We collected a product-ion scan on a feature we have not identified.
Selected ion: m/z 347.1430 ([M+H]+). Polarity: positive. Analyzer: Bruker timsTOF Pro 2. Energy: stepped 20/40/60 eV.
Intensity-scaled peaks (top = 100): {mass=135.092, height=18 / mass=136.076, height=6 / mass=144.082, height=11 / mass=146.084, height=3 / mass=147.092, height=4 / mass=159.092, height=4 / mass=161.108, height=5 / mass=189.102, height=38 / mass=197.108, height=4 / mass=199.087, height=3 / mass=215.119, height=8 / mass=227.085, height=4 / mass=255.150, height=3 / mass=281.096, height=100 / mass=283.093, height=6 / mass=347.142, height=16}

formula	C18H22N2O3S
rdbe	9
groups	amide; aniline nitrogen; sulfonamide; benzene ring
smiles	Cc1ccc(NC(=O)C2CC3C=CC2C3)cc1N1CCCS1(=O)=O
